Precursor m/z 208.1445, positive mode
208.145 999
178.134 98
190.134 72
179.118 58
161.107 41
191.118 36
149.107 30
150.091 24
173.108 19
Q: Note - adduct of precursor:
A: [M+H]+
Q: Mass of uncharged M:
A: 207.1372
Q: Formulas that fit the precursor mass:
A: C11H17N3O (+0.3 ppm)
Q: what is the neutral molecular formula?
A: C11H17N3O
Q: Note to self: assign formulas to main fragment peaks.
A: 191.118 C11H15N2O+; 190.134 C11H16N3+; 179.118 C10H15N2O+; 178.134 C10H16N3+; 161.107 C10H13N2+; 149.107 C9H13N2+
Q: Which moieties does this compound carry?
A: secondary amine; imidazole
Q: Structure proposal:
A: Cn1cnc2c1CCNC21CCOCC1
Q: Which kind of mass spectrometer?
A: Orbitrap ID-X
Q: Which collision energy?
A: 20% (normalized)
